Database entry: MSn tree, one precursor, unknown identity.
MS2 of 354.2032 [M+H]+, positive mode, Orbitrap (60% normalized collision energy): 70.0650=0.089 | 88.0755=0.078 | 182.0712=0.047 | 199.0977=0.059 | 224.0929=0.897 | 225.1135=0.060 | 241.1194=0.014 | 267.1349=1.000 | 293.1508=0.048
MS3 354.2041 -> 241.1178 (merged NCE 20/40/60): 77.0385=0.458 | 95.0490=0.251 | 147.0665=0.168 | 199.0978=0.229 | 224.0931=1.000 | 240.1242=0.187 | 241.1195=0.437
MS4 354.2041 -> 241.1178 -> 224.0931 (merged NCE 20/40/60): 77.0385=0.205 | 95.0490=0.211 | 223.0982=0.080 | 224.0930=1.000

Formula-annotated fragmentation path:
C18H24N7O+ -(C6H11NO)-> C12H13N6+ -(H3N)-> C12H10N5+
1. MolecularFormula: C18H23N7O
2. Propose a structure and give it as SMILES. n1cc2c(Nc3ccccc3)nc(N3CCN(CCO)CC3)nc2n1C
